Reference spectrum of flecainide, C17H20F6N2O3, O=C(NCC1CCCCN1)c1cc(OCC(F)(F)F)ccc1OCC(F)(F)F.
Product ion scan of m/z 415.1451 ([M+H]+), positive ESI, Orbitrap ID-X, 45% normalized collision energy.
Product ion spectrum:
LARGE [> 30 %]: m/z 81.0698 [C6H9+] 98.0964 [C6H12N+] 301.0295 [C11H7F6O3+] 398.1185 [C17H18F6NO3+]
MEDIUM [5–30 %]: m/z 44.0495 [C2H6N+] 79.0541 [C6H7+] 82.0651 [C5H8N+] 84.0807 [C5H10N+] 232.0969 [C13H14NO3+] 315.1077 [C15H16F3NO3+]
SMALL [≤ 5 %]: m/z 56.0494 [C3H6N+] 97.0885 [C6H11N+] 236.0291 237.0173 253.0279 [C10H6F5O2+] 287.0503 298.1046 [C15H15F3NO2+]
